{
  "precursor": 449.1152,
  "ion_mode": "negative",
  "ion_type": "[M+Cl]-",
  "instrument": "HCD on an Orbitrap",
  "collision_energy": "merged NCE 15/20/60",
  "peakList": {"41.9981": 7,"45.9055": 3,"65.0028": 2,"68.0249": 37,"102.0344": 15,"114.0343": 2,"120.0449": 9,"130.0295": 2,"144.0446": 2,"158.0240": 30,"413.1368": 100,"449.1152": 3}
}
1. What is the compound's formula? C22H18N6O3
2. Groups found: amide, benzene ring, pyridine, furan
3. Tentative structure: C(c1ccccc1CNC(=O)c1cc(-c2ccco2)nc2onc(C)c12)n1cncn1
